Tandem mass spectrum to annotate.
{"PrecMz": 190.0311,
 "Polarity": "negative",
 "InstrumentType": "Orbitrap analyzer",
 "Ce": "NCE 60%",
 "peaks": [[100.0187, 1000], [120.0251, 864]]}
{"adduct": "[M-H]-", "precursor_ion": "C10H5FNO2-", "formula": "C10H6FNO2", "rdbe": "8", "smiles": "O=C(O)c1ccc(F)c2ccncc12", "name": "5-fluoroisoquinoline-8-carboxylic acid"}
